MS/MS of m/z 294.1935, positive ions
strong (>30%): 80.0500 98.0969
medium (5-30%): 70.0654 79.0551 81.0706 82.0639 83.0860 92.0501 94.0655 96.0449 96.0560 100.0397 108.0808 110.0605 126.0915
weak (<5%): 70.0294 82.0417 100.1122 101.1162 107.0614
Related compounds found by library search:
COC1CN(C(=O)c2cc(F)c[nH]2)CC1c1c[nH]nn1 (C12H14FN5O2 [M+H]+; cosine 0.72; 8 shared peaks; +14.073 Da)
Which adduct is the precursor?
[M+H]+
Exact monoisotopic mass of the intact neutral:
293.1852
Possible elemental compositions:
C12H28N3O3P (-2.1 ppm), C14H23N5O2 (+3.6 ppm), C14H31NOS2 (+5.2 ppm), C13H27NO6 (+8.1 ppm), C9H21F2N9 (-8.8 ppm); 9 CHNOPSFCl formulas within 10 ppm
Candidate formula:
C14H23N5O2
Main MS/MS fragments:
126.0915 C7H12NO+; 98.0969 C6H12N+; 80.0500 C5H6N+
List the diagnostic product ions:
70.0654 = pyrrolinium (proline/pyrrolidine immonium)
Candidate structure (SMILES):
COC1CN(C(=O)N2CCCCC2C)CC1c1c[nH]nn1
Instrument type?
Bruker timsTOF Pro 2
Collision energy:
60 eV
CCS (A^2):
167.7
